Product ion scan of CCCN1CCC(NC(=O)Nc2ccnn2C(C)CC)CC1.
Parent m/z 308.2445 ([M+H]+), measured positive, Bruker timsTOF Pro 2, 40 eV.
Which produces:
No.|Product m/z|Relative intensity
1|72.081|3
2|82.040|2
3|84.056|26
4|84.081|13
5|98.096|4
6|110.035|42
7|124.112|8
8|126.128|82
9|140.119|9
10|141.103|5
11|166.098|4
12|169.134|100
